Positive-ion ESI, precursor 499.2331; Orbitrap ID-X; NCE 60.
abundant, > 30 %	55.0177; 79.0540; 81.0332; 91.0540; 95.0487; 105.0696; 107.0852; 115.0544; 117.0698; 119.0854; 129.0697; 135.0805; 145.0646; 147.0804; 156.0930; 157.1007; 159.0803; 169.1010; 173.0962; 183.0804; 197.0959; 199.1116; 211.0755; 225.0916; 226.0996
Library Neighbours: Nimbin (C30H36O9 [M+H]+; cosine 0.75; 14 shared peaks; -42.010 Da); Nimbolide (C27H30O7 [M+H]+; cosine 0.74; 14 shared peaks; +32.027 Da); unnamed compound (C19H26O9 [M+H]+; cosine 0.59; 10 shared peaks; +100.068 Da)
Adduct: [M+H]+
Formula: C28H34O8
Fragments: 211.0755 C14H11O2+, 147.0804 C10H11O+, 129.0697 C10H9+, 119.0854 C9H11+, 117.0698 C9H9+, 105.0696 C8H9+, 91.0540 C7H7+, 55.0177 C3H3O+
Class: Prenol lipids / Triterpenoids
Np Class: Terpenoids > Triterpenoids > Limonoids
Groups: ester; ketone; alcohol; methoxy; furan
Smiles: COC(=O)CC1C2(C)C3=C(C)C(c4ccoc4)CC3OC2C(O)C2C(C)(C(=O)OC)C=CC(=O)C21C
Name: Deacetylnimbin
Main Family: Meliaceae
